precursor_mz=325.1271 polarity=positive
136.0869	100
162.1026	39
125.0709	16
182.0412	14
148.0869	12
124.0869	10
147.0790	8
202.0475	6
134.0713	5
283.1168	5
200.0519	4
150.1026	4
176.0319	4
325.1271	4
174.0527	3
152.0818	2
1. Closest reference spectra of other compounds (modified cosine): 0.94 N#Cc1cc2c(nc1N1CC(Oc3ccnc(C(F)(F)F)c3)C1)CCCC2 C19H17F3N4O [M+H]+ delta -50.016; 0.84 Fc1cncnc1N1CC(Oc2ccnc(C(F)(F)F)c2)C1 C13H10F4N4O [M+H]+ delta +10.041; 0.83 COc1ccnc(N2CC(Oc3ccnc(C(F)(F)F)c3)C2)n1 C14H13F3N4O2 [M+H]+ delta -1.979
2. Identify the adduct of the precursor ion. [M+H]+
3. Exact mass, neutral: 324.1198
4. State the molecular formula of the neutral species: C15H15F3N4O
5. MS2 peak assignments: 182.0412 C9H6F2NO+; 162.1026 C9H12N3+; 148.0869 C8H10N3+; 136.0869 C7H10N3+; 124.0869 C6H10N3+
6. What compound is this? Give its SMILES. CCc1cnc(N2CC(Oc3ccnc(C(F)(F)F)c3)C2)nc1
7. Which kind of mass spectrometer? Orbitrap ID-X
8. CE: 45% (normalized)
